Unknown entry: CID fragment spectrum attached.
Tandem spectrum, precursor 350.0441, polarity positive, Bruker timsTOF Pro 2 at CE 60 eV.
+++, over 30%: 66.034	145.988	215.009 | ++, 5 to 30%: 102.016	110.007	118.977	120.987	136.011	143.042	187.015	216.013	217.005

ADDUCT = [M+H]+
FRAGMENTS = 215.009 C8H5F2N2OS+; 66.034 C4H4N+
FORMULA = C12H13F2N3O3S2
GROUPS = amide, thiophene, pyrazole
NAME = 3-(difluoromethyl)-N-(1,1-dioxo-1lambda6-thiolan-3-yl)-1-methyl-1H-thieno[2,3-c]pyrazole-5-carboxamide
SMILES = Cn1nc(C(F)F)c2cc(C(=O)NC3CCS(=O)(=O)C3)sc21
